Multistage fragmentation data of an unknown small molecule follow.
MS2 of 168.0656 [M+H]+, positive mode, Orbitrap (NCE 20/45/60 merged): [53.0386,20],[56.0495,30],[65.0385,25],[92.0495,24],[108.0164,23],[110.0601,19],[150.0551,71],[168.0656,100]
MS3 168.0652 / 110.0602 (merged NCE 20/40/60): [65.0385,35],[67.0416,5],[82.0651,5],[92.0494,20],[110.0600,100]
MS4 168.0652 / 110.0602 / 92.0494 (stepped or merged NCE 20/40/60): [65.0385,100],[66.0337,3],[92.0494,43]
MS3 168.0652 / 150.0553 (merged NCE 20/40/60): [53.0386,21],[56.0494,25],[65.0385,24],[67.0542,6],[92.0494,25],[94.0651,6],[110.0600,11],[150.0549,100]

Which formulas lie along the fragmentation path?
C8H10NO3+, minus C2H2O2 gives C6H8NO+, minus H2O gives C6H6N+
C8H10NO3+, minus H2O gives C8H8NO2+
Formula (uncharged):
C8H9NO3
Structure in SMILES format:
Cc1ccc(C(=O)O)c(=O)n1C
